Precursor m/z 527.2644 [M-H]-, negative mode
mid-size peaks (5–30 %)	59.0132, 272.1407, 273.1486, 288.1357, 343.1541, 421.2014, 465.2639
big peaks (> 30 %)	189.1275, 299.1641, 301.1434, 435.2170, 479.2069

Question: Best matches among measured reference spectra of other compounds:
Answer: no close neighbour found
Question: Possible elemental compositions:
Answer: C30H40O8 (-1.2 ppm), C24H45ClO10 (+2.9 ppm), C25H43F3O6S (-3.0 ppm); 121 CHNOPSFCl formulas within 5 ppm
Question: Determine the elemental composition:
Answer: C30H40O8
Question: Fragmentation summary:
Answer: 435.2170 C27H31O5-, 301.1434 C18H21O4-, 299.1641 C19H23O3-
Question: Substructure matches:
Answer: carboxylic acid; ketone; alcohol; steroid-type tetracycle
Question: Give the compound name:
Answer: Deacetyl ganoderic acid F
Question: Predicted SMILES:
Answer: CC(CC(=O)CC(C)C1CC(=O)C2(C)C3=C(C(=O)C(O)C12C)C1(C)CCC(=O)C(C)(C)C1CC3=O)C(=O)O
Question: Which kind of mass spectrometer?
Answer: Orbitrap ID-X
Question: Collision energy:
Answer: 60% (normalized)
